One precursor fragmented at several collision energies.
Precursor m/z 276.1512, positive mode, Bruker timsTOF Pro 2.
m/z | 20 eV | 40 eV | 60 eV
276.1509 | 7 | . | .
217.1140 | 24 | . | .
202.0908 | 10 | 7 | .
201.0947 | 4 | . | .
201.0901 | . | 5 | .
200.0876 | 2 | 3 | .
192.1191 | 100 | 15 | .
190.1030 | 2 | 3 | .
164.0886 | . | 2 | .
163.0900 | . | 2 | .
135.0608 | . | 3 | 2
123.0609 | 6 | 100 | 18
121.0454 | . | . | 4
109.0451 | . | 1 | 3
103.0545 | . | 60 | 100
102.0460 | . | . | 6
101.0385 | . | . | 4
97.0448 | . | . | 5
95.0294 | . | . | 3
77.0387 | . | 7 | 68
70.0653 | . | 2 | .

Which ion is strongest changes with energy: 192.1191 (C12H15FN+) at the low end, 103.0545 (C8H7+) at the high end.
Ion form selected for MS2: [M+H]+. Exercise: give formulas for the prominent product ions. 192.1191 C12H15FN+; 123.0609 C8H8F+; 103.0545 C8H7+; 77.0387 C6H5+. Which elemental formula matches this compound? C15H18FN3O. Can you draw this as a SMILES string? Cc1nnc(CN(CCc2cccc(F)c2)C2CC2)o1.
